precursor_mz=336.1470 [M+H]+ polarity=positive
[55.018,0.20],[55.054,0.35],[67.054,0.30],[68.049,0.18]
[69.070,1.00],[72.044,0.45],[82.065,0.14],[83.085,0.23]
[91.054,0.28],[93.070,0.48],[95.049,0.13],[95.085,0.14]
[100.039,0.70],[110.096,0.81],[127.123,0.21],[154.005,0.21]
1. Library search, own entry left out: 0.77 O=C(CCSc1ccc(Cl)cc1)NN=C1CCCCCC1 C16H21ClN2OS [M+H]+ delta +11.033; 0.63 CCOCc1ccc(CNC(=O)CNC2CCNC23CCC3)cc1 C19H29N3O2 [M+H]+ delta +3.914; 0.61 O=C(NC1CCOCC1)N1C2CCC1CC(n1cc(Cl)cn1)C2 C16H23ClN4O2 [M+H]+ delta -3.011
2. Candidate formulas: C16H22N3O3P (-0.5 ppm), C17H22ClN3O2 (-1.0 ppm), C12H19F2N5O4 (-2.3 ppm); 23 CHNOPSFCl formulas within 5 ppm
3. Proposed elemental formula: C17H22ClN3O2
4. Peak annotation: 110.096 C7H12N+; 100.039 C4H6NO2+; 93.070 C7H9+; 72.044 C3H6NO+; 69.070 C5H9+
5. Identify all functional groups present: amide, benzene ring, aryl chloride
6. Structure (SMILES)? CCC1CCCC1=NNC(=O)CCC(=O)Nc1ccccc1Cl
7. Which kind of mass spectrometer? Orbitrap ID-X
8. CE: 60% (normalized)
